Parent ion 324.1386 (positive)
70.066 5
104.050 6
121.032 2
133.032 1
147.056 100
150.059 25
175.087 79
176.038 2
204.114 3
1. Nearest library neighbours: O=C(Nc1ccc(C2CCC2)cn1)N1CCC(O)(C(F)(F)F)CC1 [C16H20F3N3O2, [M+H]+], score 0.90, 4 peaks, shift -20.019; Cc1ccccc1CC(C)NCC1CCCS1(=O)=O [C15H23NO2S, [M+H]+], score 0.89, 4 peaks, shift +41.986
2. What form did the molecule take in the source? [M+H]+
3. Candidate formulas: C15H21N3O3S (+3.0 ppm), C13H23F2N3S2 (+3.6 ppm), C18H17F4N (+5.0 ppm); 42 CHNOPSFCl formulas within 10 ppm
4. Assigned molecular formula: C15H21N3O3S
5. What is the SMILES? CS(=O)(=O)C1CCN(C(=O)Nc2ccc(C3CCC3)cn2)C1
6. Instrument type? Bruker timsTOF Pro 2
7. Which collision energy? 40 eV
8. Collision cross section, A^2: 179.0
